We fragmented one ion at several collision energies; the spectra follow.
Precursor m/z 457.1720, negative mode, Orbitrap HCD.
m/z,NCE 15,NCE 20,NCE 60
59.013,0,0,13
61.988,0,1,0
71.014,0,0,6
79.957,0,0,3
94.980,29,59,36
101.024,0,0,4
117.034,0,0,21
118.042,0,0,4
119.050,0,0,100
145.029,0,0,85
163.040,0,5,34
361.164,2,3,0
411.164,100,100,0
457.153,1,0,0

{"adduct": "[M+HCOO]-", "fragments": "163.040 C9H7O3-, 145.029 C9H5O2-, 119.050 C8H7O-, 117.034 C8H5O-, 59.013 C2H3O2-", "formula": "C20H28O9", "smiles": "C1(O)C(CO)OC(OC(C)CC(C)OC(=O)C=Cc2ccc(O)cc2)C(O)C1O", "reported_from": "Vaccinium myrtillus"}
